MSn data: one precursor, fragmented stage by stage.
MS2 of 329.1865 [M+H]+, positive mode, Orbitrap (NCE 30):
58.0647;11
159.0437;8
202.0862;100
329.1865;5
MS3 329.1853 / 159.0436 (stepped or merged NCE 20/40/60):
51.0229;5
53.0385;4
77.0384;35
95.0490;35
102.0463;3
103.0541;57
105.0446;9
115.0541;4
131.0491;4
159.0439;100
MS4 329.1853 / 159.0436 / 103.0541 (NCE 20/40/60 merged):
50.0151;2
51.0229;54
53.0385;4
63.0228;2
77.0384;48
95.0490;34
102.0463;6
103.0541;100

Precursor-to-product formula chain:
C19H25N2O3+, minus C9H18N2O gives C10H7O2+, minus C2O2 gives C8H7+
Formula: C19H24N2O3
Smiles: CCN1CCC2(CC1)OCCN2C(=O)c1oc2ccccc2c1C
